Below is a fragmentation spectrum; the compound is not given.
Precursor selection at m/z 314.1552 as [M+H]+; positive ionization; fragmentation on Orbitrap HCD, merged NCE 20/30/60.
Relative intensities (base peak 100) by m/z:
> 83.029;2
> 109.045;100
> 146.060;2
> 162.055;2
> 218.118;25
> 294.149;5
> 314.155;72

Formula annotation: C19H20FNO2
Annotation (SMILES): CCCOc1cccc2c1CCN(Cc1ccc(F)cc1)C2=O
